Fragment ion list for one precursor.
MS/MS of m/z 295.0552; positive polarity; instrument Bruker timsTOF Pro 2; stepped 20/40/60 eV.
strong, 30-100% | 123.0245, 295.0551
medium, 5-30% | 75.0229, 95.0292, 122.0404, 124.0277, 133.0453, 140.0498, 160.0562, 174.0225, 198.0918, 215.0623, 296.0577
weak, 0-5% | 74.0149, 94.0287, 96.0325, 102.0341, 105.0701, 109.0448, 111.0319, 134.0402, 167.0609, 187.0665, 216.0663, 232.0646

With [M+H]+ as the ion type, we get M = 295.0552 - 1.0073 = 294.0479.
Got 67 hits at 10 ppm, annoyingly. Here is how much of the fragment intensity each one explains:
C13H11FN2O3S +1.6 ppm, 92%
C10H12F2N2O4S -2.2 ppm, 86%
C8H6F4N6O2 -3.1 ppm, 85%
C9H10F3N4O2P -4.8 ppm, 90%
C7H12FN6O2PS +5.1 ppm, 92%
Parsimony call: C13H11FN2O3S (+1.6 ppm, RDBE 9) beats C7H12FN6O2PS, which covers the fragments equally but needs more heteroatom kinds.
Fragment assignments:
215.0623 C12H8FN2O+, loss of CH4O2S
187.0665 C11H8FN2+, loss of C2H4O3S
123.0245 C7H4FO+, loss of C6H8N2O2S
122.0404 C7H5FN+, loss of C6H7NO3S
95.0292 C6H4F+, loss of C7H8N2O3S
75.0229 C6H3+, loss of C7H9FN2O3S
Assign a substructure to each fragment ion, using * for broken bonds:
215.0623 *c1ccc(NC(=O)c2ccccc2F)cn1
123.0245 *C(=O)c1ccccc1F
95.0292 *c1ccccc1F
75.0229 *c1ccccc1*
Structure: c1nc(S(C)(=O)=O)ccc1NC(=O)c1ccccc1F (C13H11FN2O3S).
